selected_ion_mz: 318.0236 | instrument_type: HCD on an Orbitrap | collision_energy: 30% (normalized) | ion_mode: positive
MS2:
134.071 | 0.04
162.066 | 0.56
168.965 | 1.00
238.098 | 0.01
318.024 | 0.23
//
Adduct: [M+H]+
Precursor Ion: C14H13BrN3O+
Formula: C14H12BrN3O
Rdbe: 10
Groups: benzene ring, furan, pyrazole, aryl bromide
Smiles: Brc1ccc(CNc2cc(-c3ccco3)[nH]n2)cc1
